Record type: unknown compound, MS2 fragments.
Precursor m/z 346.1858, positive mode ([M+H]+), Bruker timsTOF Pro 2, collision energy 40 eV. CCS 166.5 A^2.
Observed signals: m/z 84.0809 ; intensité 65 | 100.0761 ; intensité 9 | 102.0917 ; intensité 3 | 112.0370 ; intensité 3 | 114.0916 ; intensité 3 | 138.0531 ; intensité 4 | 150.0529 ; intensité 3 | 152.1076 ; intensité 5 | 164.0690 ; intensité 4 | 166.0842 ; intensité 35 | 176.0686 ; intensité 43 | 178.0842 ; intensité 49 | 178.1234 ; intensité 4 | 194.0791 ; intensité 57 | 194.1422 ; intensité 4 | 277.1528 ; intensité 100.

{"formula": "C15H22F3N5O", "name": "4-[(2S)-2-[(1H-1,2,3-triazol-1-yl)methyl]pyrrolidine-1-carbonyl]-1-(2,2,2-trifluoroethyl)piperidine", "smiles": "O=C(C1CCN(CC(F)(F)F)CC1)N1CCCC1Cn1ccnn1"}
